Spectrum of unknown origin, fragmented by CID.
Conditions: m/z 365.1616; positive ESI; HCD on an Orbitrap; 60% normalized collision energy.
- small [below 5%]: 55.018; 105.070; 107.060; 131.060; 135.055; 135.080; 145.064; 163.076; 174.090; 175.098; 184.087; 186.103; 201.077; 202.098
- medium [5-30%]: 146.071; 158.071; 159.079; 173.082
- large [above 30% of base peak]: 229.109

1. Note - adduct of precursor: [M+H]+
2. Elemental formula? C20H20N4O3
3. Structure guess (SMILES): COc1ccc2c(c1)CC(C(=O)NCc1ccnc(-n3ccnc3)c1)CO2
